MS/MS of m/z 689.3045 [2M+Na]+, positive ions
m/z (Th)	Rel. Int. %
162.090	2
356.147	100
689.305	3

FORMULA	C18H23NO5
FRAGMENTS	356.147 C18H23NNaO5+
SMILES	O=C(O)CCC1CCCCN1C(=O)Cc1ccc2c(c1)OCCO2
INSTRUMENT	Bruker timsTOF Pro 2
COLLISION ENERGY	20/40/60 eV combined
CCS	249.3
